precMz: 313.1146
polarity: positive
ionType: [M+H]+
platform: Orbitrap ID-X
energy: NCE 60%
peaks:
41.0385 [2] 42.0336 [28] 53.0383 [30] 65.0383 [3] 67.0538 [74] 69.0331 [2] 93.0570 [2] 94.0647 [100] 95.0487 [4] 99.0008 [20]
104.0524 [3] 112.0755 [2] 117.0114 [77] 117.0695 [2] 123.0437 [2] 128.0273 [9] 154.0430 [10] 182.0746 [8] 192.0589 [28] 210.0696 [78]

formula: C13H20N4OS2
smiles: Cc1nnc(N2CCCC(C(=O)N3CCSCC3)C2)s1
name: 4-[1-(5-methyl-1,3,4-thiadiazol-2-yl)piperidine-3-carbonyl]thiomorpholine
